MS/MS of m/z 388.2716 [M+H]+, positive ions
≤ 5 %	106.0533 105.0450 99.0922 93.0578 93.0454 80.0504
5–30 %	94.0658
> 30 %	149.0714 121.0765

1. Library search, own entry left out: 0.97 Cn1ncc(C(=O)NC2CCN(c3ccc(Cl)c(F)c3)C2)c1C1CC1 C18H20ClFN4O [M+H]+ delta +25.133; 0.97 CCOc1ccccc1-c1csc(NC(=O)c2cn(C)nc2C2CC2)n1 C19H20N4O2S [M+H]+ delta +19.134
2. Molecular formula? C21H33N5O2
3. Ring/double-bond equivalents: 8
4. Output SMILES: CC1CCCC(NC(=O)CN2CCN(C(=O)c3cnn(C)c3C3CC3)CC2)C1
5. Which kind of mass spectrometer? Bruker timsTOF Pro 2
6. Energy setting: 40 eV
7. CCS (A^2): 212.3
